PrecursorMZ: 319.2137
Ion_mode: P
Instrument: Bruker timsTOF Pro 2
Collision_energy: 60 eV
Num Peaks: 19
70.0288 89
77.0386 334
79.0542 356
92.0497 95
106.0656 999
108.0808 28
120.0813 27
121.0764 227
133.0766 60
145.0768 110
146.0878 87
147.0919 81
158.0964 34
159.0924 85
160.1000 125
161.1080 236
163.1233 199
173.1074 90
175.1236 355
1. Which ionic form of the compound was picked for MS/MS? [M+H]+
2. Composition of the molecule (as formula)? C17H26N4O2
3. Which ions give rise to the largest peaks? 175.1236 C11H15N2+; 106.0656 C7H8N+; 77.0386 C6H5+
4. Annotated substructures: urea; pyridine; morpholine; pyrrolidine
5. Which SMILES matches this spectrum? C1CCCN1c1nc(C)ccc1CNC(=O)N1CCOCC1C
